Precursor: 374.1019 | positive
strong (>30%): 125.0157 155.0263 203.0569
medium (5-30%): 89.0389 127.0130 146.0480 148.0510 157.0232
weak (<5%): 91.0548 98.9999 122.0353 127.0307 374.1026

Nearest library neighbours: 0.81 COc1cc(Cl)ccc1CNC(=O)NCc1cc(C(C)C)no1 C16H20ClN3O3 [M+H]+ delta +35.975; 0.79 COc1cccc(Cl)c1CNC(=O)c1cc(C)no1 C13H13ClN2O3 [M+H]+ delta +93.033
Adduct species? [M+H]+
Candidate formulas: C13H25FNO4PS2 (-0.1 ppm), C17H16ClN5O3 (+1.2 ppm), C11H14F2N9O2P (-8.0 ppm); 119 CHNOPSFCl formulas within 10 ppm
From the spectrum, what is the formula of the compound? C17H16ClN5O3
Neutral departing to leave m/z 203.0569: C8H10ClNO
Molecular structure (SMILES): COc1ccc(Cl)cc1CNC(=O)c1cnn(-c2ccc(=O)[nH]n2)c1C
Identity: N-[(5-chloro-2-methoxyphenyl)methyl]-5-methyl-1-(6-oxo-1,6-dihydropyridazin-3-yl)-1H-pyrazole-4-carboxamide
Instrument: Bruker timsTOF Pro 2
CE: stepped 20/40/60 eV
Collision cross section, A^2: 193.5
